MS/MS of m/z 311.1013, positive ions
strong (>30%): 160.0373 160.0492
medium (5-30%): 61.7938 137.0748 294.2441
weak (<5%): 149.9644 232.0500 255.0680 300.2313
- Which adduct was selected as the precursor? [M+H]+
- Proposed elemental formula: C15H13F3N2O2
- Can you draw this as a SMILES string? COc1ccc(NC(=O)CNc2c(F)cc(F)cc2F)cc1
- Instrument: Bruker timsTOF Pro 2
- Energy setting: 20 eV
- Collision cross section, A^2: 247.1
